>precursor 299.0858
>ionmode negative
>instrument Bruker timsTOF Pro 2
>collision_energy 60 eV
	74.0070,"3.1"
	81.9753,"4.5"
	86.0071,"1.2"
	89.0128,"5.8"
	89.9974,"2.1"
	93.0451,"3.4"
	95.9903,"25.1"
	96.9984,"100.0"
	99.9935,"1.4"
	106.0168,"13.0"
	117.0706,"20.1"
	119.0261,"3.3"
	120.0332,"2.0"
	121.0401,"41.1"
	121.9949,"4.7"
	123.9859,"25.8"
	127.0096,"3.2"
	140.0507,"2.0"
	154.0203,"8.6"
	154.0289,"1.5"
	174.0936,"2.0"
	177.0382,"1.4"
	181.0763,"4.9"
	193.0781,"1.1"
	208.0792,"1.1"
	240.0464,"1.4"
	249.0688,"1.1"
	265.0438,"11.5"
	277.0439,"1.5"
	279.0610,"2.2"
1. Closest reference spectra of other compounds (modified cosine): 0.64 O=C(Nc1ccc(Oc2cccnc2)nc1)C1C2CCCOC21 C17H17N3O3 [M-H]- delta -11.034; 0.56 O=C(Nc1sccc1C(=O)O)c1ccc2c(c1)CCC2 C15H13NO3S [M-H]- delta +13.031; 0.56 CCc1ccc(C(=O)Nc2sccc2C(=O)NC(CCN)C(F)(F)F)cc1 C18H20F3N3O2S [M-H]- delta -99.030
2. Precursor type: [M-H]-
3. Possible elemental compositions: C16H16N2O2S (-0.6 ppm), C8H20N4O4S2 (+1.6 ppm), C10H22Cl2N4S (-3.8 ppm), C18H17ClO2 (+4.6 ppm), C9H21N2O5PS (+7.3 ppm); 48 CHNOPSFCl formulas within 10 ppm
4. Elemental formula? C16H16N2O2S
5. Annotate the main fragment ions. 123.9859 C5H2NOS-; 96.9984 C4H3NS-; 95.9903 C4H2NS-
6. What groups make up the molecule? amide; benzene ring; thiophene
7. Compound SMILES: CNC(=O)c1ccsc1NC(=O)c1ccc2c(c1)CCC2
